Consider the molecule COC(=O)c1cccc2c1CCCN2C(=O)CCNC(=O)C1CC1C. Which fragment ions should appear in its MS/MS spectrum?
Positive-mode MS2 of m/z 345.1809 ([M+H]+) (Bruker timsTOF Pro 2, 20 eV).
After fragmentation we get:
|MZ|I(rel)|ion|
|-----|-----|-----|
|83.0497|10|C5H7O+|
|112.0764|7|C6H10NO+|
|154.0873|100|C8H12NO2+|
|192.1025|2|C11H14NO2+|
|246.1130|4|C14H16NO3+|
|345.1811|4|C19H25N2O4+|
Collision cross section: 189.6
